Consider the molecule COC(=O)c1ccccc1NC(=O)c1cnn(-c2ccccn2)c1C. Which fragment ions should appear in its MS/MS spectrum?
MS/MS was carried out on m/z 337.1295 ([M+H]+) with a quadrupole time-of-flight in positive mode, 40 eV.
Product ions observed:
large, above 30% of base peak	186.0669 [C10H8N3O+]
medium, 5-30%	78.0343 [C5H4N+] 145.0407
small, below 5%	119.0613 131.0617
Ion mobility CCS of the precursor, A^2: 181.3
